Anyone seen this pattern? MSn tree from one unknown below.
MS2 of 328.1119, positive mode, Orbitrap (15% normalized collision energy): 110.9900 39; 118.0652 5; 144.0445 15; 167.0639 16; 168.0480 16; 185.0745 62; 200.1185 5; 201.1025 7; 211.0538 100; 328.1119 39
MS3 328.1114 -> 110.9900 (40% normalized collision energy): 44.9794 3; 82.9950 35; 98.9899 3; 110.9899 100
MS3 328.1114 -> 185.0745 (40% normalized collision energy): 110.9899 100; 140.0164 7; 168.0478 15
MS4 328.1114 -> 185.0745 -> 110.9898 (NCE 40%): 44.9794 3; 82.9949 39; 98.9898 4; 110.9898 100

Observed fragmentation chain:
C17H18N3O2S+ -(C12H15N3O)-> C5H3OS+
C17H18N3O2S+ -(C9H5NO)-> C8H13N2OS+ -(C3H10N2)-> C5H3OS+
Adduct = [M+H]+
Formula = C17H17N3O2S
Smiles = O=C(NCCCNC(=O)c1cccs1)c1cc2ccccc2[nH]1
